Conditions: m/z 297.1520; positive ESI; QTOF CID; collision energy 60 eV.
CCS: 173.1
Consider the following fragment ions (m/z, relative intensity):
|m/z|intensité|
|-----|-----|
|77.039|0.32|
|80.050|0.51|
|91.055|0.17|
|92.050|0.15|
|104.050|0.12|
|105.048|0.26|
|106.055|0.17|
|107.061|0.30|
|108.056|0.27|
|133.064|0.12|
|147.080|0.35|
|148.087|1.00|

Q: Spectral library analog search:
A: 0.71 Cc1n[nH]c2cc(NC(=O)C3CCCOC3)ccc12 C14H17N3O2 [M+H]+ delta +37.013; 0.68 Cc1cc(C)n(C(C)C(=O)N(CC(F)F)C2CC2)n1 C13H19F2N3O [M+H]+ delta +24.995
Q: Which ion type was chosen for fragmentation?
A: [M+H]+
Q: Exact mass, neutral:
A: 296.1437
Q: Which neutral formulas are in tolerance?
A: C9H24N6OS2 (-2.0 ppm), C11H25ClN4OS (+3.3 ppm), C17H17FN4 (+3.4 ppm), C13H25FO4S (-3.5 ppm), C12H20N6OS (+9.4 ppm); 26 CHNOPSFCl formulas within 10 ppm
Q: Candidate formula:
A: C17H17FN4
Q: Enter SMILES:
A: Cc1n[nH]c2ncc(CN3CCCc4ccc(F)cc43)cc12
Q: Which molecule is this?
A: 7-fluoro-1-({3-methyl-1H-pyrazolo[3,4-b]pyridin-5-yl}methyl)-1,2,3,4-tetrahydroquinoline
